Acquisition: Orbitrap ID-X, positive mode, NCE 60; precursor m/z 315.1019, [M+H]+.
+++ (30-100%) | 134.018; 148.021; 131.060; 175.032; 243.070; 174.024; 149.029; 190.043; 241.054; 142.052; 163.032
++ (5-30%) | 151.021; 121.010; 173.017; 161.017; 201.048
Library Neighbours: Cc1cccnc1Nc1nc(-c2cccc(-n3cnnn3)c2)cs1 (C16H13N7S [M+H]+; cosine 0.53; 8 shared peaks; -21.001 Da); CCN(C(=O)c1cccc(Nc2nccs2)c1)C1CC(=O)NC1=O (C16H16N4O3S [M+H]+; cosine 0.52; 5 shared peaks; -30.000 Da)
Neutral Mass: 314.0950
Candidate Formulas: C14H14N6OS (-1.1 ppm), C14H20ClN2O2P (-1.5 ppm), C13H15F5O3 (+1.6 ppm), C16H15ClN4O (+3.8 ppm); 31 CHNOPSFCl formulas within 5 ppm
Formula: C14H14N6OS
Precursor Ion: C14H15N6OS+
Rdbe: 11
Groups: benzene ring, morpholine, thiazole
Smiles: c1nnnn1-c1cccc(-c2csc(N3CCOCC3)n2)c1
